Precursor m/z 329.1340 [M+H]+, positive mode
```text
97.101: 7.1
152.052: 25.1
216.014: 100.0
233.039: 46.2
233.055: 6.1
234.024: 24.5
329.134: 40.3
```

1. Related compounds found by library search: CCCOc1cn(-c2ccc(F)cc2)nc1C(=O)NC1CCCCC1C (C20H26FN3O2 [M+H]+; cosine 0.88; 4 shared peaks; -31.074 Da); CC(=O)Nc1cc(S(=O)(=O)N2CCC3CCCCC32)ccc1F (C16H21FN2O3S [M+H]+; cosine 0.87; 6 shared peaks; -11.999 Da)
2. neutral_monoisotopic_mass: 328.1257
3. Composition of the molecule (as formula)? C15H21FN2O3S
4. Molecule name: N-(2-fluoro-5-{[(1r,4r)-4-methylcyclohexyl]sulfamoyl}phenyl)acetamide
5. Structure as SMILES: c1(NC(C)=O)cc(S(=O)(=O)NC2CCC(C)CC2)ccc1F
6. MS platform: Bruker timsTOF Pro 2
7. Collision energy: 20 eV
8. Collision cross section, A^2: 188.1
